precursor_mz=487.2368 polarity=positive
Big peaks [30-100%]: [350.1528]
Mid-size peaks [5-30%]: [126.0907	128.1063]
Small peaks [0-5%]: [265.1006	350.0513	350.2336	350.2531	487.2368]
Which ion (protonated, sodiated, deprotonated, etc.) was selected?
[M+H]+
Determine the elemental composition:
C25H34N4O4S
Which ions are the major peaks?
350.1528 C17H24N3O3S+, 128.1063 C7H14NO+, 126.0907 C7H12NO+
What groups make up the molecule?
amide, methoxy, tertiary amine, thioether, benzene ring, morpholine, pyrimidine
Translate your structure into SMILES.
COc1ccc(C)cc1NC(=O)CSc1nc(=O)n(CCCN2CCOCC2)c2c1CCCC2
Instrument:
Orbitrap ID-X
Energy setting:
NCE 20
